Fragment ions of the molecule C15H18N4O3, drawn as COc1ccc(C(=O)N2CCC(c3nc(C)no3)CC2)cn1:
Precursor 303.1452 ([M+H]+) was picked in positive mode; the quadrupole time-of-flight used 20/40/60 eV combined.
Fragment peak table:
• 80.050|2
• 93.021|4
• 95.013|9
• 108.045|9
• 136.040|100
• 138.055|2
• 303.146|7
